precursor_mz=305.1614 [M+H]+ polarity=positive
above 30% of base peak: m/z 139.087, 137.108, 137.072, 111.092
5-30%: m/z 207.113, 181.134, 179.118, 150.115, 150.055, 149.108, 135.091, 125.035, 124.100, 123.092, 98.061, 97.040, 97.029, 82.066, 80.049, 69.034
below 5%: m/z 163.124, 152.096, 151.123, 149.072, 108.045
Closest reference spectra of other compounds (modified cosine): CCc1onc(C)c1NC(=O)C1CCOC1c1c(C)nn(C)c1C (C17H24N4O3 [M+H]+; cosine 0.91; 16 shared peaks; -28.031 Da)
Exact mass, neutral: 304.1535
Candidate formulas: C10H23F3N4OS (-1.1 ppm), C15H20N4O3 (+1.9 ppm), C14H25ClN2O3 (-4.1 ppm), C13H17FN8 (-6.2 ppm); 21 CHNOPSFCl formulas within 10 ppm
Elemental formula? C15H20N4O3
What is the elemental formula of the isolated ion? C15H21N4O3+
Product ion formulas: 179.118 C10H15N2O+, 139.087 C7H11N2O+, 137.108 C8H13N2+, 137.072 C7H9N2O+, 124.100 C7H12N2+, 123.092 C7H11N2+, 111.092 C6H11N2+, 69.034 C4H5O+
Structural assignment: Cc1nn(C)c(C)c1C1OCCC1C(=O)Nc1cnoc1C
Compound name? (2S,3S)-N-(5-methyl-1,2-oxazol-4-yl)-2-(1,3,5-trimethyl-1H-pyrazol-4-yl)oxolane-3-carboxamide
MS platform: Bruker timsTOF Pro 2
Which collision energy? 40 eV
Collision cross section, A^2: 175.2
